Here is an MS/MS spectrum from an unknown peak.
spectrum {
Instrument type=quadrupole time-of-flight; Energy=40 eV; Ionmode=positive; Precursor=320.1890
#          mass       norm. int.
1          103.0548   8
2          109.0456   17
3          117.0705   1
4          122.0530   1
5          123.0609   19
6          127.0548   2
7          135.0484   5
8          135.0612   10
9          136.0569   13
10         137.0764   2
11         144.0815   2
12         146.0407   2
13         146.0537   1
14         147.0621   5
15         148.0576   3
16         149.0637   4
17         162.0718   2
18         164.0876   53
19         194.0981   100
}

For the [M+H]+ case the neutral comes to 320.1890 - 1.0073 = 319.1817 Da.
Within 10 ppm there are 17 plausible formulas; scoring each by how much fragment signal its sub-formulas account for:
C13H23F2N5O2 -0.8 ppm, 28%
C16H22FN5O +2.8 ppm, 99%
C19H21N5 +6.4 ppm, 45%
C11H25N7O2S +8.4 ppm, 30%
m/z 164.0876 is explained by C16H22FN5O as C10H11FN+; no subformula of C19H21N5 matches it.
C16H22FN5O accounts for the largest share of fragment intensity and is selected (+2.8 ppm, RDBE 8).
Main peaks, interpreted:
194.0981 C11H13FNO+, loss of C5H10N4
164.0876 C10H11FN+, loss of C6H12N4O
136.0569 C8H7FN+, loss of C8H16N4O
123.0609 C8H8F+, loss of C8H15N5O
109.0456 C7H6F+, loss of C9H17N5O; fluorobenzyl
Annotation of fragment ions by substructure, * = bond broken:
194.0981 *CN1CCOC(c2ccc(F)cc2)C1
123.0609 *CC(*)c1ccc(F)cc1
109.0456 *C(*)c1ccc(F)cc1
We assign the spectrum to 4-[(1-butyl-1H-1,2,3,4-tetrazol-5-yl)methyl]-2-(4-fluorophenyl)morpholine, formula C16H22FN5O, SMILES c1(CN2CCOC(c3ccc(F)cc3)C2)nnnn1CCCC.
